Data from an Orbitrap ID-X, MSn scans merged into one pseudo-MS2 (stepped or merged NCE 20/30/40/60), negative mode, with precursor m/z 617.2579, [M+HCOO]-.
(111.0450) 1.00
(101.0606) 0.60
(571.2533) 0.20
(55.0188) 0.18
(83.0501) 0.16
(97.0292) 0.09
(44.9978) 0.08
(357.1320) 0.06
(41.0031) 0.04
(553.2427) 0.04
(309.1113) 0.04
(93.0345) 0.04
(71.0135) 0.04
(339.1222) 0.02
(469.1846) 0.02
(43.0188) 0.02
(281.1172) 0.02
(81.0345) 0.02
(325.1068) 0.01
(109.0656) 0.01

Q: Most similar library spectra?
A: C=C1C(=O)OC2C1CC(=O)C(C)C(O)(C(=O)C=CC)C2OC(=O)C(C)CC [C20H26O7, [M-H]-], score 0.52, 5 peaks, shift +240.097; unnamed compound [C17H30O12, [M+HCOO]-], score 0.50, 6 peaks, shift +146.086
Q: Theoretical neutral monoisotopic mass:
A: 572.2621
Q: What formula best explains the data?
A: C31H40O10
Q: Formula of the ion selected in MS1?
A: C32H41O12-
Q: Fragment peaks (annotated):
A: 571.2533 C31H39O10-; 111.0450 C6H7O2-; 101.0606 C5H9O2-; 83.0501 C5H7O-; 55.0188 C3H3O-
Q: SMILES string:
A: CCC(C)C(=O)OC1CC(O)C23C4OCC5(C(O)CC2C1(C)C(O)O4)C3C(=O)CC1(C)C(c2ccoc2)CC2OC215
